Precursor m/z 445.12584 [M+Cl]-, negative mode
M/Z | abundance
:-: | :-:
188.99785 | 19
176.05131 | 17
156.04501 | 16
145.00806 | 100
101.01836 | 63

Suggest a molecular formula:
C19H21F3N4O3
Major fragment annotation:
176.05131 C10H7FNO-
Structure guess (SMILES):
O=C(Nc1ccn(CC(=O)N2CCOCC2)n1)c1ccccc1CCC(F)(F)F
MS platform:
Orbitrap ID-X
Which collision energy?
60% (normalized)
